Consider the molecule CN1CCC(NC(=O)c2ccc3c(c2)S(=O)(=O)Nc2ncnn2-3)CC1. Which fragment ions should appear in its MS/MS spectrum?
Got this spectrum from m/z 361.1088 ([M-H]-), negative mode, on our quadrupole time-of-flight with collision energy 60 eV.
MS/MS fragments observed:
tall [30-100%]: [156.044,157.052 [C8H5N4-],182.048 [C9H4N5-],200.059 [C9H6N5O-],226.072 [C11H8N5O-]]
medium [5-30%]: [106.027,106.030 [C6H4NO-],129.033,130.040,182.043,184.079,297.146 [C15H17N6O-]]
short [0-5%]: [111.019,170.059,281.120]
CCS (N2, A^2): 189.9
